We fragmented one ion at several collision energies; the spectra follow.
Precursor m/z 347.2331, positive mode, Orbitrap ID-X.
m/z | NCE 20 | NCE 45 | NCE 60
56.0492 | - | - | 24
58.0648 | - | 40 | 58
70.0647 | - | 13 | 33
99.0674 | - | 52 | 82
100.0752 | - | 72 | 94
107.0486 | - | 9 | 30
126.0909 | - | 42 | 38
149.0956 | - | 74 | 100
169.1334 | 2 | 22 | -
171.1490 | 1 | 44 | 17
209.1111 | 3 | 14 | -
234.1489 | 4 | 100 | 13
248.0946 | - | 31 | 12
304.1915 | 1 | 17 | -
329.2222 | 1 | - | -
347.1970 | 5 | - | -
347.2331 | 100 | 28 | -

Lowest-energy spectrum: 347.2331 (C20H31N2O3+) on top. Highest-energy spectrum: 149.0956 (C10H13O+) on top.
- What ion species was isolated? [M+H]+
- Fragment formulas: 304.1915 C18H26NO3+; 234.1489 C14H20NO2+; 171.1490 C9H19N2O+; 169.1334 C9H17N2O+; 149.0956 C10H13O+; 126.0909 C7H12NO+; 107.0486 C7H7O+; 100.0752 C5H10NO+
- Write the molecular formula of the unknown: C20H30N2O3
- Structure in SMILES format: CC(C)c1ccc(OCC(=O)N2CCCN(C3CCOC3)CC2)cc1
